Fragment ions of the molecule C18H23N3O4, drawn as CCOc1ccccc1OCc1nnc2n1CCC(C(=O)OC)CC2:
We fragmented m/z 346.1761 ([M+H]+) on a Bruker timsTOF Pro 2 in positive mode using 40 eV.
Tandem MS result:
(123.080,999)[C8H11O+] (150.103,898)[C8H12N3+] (122.072,453)[C6H8N3+] (209.116,299) (148.087,195)[C8H10N3+] (208.109,193)[C10H14N3O2+] (136.087,129)[C7H10N3+] (82.053,105) (194.093,53)[C9H12N3O2+] (300.136,53)[C16H18N3O3+]
(317.138,51)[C16H19N3O4+] (258.124,47)[C14H16N3O2+]
CCS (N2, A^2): 181.6
